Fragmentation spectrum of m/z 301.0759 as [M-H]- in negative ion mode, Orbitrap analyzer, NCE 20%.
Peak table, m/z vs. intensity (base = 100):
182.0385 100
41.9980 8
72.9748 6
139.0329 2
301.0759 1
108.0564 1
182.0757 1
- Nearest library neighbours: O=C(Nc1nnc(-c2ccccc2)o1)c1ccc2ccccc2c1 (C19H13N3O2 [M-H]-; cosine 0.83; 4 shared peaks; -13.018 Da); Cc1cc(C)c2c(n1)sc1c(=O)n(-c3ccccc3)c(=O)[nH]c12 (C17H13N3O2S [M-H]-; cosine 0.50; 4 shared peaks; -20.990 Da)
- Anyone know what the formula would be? C14H14N4O2S
- Structural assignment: Cc1ccc(SCC(=O)NC(=O)Nc2ccccc2)nn1
